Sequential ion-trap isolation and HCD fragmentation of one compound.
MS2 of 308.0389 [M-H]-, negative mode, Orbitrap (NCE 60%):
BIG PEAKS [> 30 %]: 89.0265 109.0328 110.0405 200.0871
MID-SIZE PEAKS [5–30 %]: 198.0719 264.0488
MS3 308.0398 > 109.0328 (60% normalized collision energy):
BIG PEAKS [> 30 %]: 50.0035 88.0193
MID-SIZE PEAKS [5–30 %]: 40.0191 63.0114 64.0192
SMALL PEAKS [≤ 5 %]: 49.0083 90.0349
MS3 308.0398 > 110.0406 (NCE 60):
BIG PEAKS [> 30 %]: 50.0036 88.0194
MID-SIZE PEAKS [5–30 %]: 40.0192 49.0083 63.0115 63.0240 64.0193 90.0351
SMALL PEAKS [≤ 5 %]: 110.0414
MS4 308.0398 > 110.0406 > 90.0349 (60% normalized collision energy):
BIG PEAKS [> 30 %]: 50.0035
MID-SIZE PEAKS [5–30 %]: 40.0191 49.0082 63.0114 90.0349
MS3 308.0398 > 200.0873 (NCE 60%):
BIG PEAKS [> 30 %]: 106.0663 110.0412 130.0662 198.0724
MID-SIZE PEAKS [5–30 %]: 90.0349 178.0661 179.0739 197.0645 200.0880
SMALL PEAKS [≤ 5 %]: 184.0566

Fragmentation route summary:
C14H11FNO4S- -(C8H6O4S)-> C6H5FN- -(FH)-> C6H4N-
1. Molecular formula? C14H12FNO4S
2. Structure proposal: Cc1cccc(S(=O)(=O)Nc2ccc(C(=O)O)c(F)c2)c1
